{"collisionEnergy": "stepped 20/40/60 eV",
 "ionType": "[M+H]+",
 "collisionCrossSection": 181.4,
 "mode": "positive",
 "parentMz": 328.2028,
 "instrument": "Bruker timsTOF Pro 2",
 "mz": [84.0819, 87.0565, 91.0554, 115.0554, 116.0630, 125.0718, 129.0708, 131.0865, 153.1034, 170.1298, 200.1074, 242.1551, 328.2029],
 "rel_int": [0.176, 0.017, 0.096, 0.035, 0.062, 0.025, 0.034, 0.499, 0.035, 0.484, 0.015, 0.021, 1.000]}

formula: C19H25N3O2
smiles: O=C(Cc1ccc2c(c1)CCC2)N1CCC(N2CCNC2=O)CC1
